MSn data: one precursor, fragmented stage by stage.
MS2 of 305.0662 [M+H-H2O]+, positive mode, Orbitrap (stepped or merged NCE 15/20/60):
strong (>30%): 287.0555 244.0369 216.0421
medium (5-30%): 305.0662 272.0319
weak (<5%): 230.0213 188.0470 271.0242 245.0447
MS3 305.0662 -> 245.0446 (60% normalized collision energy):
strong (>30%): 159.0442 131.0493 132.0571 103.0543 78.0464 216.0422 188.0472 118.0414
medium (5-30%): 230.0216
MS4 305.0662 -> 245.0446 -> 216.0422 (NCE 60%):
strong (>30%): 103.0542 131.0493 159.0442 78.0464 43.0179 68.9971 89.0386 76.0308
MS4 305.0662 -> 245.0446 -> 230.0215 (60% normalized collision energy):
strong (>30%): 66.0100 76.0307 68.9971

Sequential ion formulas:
C15H13O7+ -(C2H4O2)-> C13H9O5+ -(CHO)-> C12H8O4+
C15H13O7+ -(C2H4O2)-> C13H9O5+ -(CH3)-> C12H6O5+
formula	C15H14O8
smiles	C1c2oc3cc(O)c(O)c(C(=O)OC)c3c(=O)c2COC1(C)O
